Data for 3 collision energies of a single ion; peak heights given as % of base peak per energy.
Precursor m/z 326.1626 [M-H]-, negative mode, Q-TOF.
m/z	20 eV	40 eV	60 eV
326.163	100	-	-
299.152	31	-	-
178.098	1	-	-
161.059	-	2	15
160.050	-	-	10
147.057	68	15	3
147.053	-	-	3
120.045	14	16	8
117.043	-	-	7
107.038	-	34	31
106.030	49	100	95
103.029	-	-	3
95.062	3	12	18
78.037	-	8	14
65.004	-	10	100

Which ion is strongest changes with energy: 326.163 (C17H20N5O2-) at the low end, 65.004 (C4HO-) at the high end.
{"fragments": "160.050 C8H6N3O-; 147.057 C8H7N2O-; 95.062 C5H7N2-; 78.037 C5H4N-; 65.004 C4HO-", "formula": "C17H21N5O2", "smiles": "Cc1cc(C(=O)NCCCn2nc(C)cc2C)c2c(C)noc2n1"}
